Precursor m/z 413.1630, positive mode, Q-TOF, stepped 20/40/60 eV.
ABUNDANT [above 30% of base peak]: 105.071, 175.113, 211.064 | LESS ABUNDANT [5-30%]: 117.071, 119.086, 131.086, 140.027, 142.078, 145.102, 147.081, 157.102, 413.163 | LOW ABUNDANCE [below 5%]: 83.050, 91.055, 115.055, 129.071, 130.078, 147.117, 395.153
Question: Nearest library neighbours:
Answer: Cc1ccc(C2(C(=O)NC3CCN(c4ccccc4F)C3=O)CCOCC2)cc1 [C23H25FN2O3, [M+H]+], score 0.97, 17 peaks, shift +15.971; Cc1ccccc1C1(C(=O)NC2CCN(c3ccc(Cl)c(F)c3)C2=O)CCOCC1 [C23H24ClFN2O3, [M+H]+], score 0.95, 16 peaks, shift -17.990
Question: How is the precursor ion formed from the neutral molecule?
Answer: [M+H]+
Question: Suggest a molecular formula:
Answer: C23H25ClN2O3
Question: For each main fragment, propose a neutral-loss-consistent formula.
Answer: 211.064 C10H12ClN2O+, 175.113 C12H15O+, 145.102 C11H13+, 117.071 C9H9+, 105.071 C8H9+
Question: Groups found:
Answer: amide; lactam; benzene ring; aryl chloride
Question: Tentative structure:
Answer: Cc1ccc(C2(C(=O)NC3CCN(c4cccc(Cl)c4)C3=O)CCOCC2)cc1
